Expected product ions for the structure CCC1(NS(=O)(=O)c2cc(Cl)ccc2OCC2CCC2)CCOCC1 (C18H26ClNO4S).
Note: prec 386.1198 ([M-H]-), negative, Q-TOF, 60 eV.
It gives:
#m/z, RelativeIntensity
125.9883, 10
126.9944, 23
140.9992, 18
141.9813, 66
153.0092, 18
187.9607, 26
194.0375, 100
257.9995, 15
CCS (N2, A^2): 195.3
